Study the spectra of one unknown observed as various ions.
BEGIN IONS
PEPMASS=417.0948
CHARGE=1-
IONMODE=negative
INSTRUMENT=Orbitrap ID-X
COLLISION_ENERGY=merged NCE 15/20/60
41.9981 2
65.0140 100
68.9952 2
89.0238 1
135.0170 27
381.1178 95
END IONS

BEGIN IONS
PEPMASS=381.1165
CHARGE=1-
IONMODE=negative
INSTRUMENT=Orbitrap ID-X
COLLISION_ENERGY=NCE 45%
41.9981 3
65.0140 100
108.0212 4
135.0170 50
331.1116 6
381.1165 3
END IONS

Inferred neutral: 382.1254 from 417.0948 as [M+Cl]-, 382.1238 from 381.1165 as [M-H]-
Which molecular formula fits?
C17H17F3N4O3
Which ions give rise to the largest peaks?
from the [M-H]- precursor, 331.1116 C17H15F2N3O2-; 135.0170 C4H2F3N2-; 65.0140 C3HN2-
Best-matching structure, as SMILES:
Cc1c(NC(=O)c2cc(C(F)(F)F)[nH]n2)cccc1C(=O)N1CCOCC1
